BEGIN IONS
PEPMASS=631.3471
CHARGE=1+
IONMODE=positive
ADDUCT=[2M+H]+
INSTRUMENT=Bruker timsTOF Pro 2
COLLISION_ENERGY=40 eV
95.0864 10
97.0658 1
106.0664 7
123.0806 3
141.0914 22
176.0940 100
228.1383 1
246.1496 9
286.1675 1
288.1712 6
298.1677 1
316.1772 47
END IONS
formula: C16H21N5O2
smiles: O=C(CCC1CCOCC1)Nc1ccc(Cc2nnn[nH]2)cc1
